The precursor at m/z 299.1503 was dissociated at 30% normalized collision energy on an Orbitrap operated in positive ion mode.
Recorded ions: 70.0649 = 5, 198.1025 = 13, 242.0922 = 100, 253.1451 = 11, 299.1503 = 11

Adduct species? [M+H]+
Losses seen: CH2O2 (formic acid (or H2O + CO)) to 253.1451
Molecular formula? C16H18N4O2
Suggested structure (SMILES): C1CN(C)CCN1c1nc(C(=O)O)cc(-c2ccccc2)n1
Which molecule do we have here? 2-(4-methylpiperazin-1-yl)-6-phenylpyrimidine-4-carboxylic acid
